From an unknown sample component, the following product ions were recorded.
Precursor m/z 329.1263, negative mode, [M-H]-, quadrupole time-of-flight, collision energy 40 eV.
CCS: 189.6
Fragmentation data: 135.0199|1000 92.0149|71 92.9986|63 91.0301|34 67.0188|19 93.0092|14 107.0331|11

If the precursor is [M-H]-, then M = 329.1263 + 1.0073 = 330.1336 Da.
Note: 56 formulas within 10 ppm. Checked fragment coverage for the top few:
C13H19FN4O5 -1.1 ppm, 100%
C16H18N4O4 +2.3 ppm, 100%
C14H23N2O5P -2.7 ppm, 100%
Tied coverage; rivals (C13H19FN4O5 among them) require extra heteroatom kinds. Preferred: C16H18N4O4, +2.3 ppm, RDBE 10.
Assigned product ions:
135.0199 C6H3N2O2-, loss of C10H14N2O2
91.0301 C5H3N2-, loss of C11H14N2O4
Portions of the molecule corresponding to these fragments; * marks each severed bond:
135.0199 *c1noc(-c2ccco2)n1
The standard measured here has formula C16H18N4O4 and structure O=C(NCc1noc(-c2ccco2)n1)C1(C(=O)NC2CC2)CCC1.
